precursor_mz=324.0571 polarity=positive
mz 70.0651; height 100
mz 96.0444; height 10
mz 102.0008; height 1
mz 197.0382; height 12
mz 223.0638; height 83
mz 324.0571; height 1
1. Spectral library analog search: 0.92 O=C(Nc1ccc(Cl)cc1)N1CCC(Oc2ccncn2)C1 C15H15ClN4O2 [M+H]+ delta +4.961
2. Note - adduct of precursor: [M+H]+
3. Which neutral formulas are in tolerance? C6H16Cl2FN7OS (0.0 ppm), C9H17ClF2NO5P (-0.8 ppm), C14H14ClN3O2S (+0.9 ppm); 43 CHNOPSFCl formulas within 5 ppm
4. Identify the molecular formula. C14H14ClN3O2S
5. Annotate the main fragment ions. 223.0638 C11H12ClN2O+; 197.0382 C8H9N2O2S+; 70.0651 C4H8N+
6. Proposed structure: O=C(Nc1ccccc1Cl)N1CCC(Oc2nccs2)C1
7. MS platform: Orbitrap ID-X
8. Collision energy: 20% (normalized)
